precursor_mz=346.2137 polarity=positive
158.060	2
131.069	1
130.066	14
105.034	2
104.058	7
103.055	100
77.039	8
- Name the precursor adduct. [M+H]+
- Neutral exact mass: 345.2052
- Elemental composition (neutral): C19H27N3O3
- Composition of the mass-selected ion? C19H28N3O3+
- Which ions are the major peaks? 130.066 C9H8N+; 77.039 C6H5+
- Total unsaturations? 8
- SMILES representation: CC(C)C(O)C(C)(C)CNC(=O)NCc1coc(-c2ccccc2)n1
- Which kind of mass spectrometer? Bruker timsTOF Pro 2
- Collision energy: 60 eV
